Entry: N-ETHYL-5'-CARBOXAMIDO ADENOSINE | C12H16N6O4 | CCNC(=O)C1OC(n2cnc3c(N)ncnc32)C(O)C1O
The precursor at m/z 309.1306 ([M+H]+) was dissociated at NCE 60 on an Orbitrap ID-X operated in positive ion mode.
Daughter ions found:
44.0130   3% CH2NO+
72.0442   2% C3H6NO+
85.0282   19% C4H5O2+
136.0617   100% C5H6N5+
